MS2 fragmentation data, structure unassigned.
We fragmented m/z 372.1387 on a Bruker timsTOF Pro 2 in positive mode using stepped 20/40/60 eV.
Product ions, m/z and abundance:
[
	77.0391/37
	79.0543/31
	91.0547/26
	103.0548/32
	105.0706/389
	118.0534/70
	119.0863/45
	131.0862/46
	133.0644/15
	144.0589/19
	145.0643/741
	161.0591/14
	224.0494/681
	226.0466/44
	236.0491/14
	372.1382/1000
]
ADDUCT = [M+H]+
FORMULA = C19H21N3O3S
SMILES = Cc1ccccc1CC(CO)Nc1ncnc2ccc(S(C)(=O)=O)cc12
